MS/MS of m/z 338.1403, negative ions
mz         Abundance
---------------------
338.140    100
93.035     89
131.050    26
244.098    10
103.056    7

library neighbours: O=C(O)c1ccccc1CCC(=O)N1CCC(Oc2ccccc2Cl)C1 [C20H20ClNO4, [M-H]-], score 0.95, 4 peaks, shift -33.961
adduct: [M-H]-
candidate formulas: C20H21NO4 (+1.5 ppm), C12H26ClN5O2S (-5.9 ppm), C13H26NO7P (+8.5 ppm); 46 CHNOPSFCl formulas within 10 ppm
formula: C20H21NO4
fragments: 244.098 C14H14NO3-, 131.050 C9H7O-, 103.056 C8H7-, 93.035 C6H5O-
groups: carboxylic acid, amide, benzene ring, pyrrolidine
smiles: O=C(O)c1ccccc1CCC(=O)N1CCC(Oc2ccccc2)C1
instrument: Bruker timsTOF Pro 2
collision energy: 20/40/60 eV combined
ccs: 181.1
